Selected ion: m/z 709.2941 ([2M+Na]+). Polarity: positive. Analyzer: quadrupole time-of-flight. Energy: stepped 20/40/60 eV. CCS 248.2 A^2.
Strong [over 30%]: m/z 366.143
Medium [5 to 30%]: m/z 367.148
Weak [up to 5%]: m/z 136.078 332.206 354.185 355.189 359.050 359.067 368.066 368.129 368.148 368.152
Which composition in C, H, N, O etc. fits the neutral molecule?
C18H21N3O4
Interpreted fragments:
366.143 C18H21N3NaO4+
Q: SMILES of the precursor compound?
c12cc(CC(=O)N3CCCC(c4nc(C)no4)C3)ccc1OCCO2
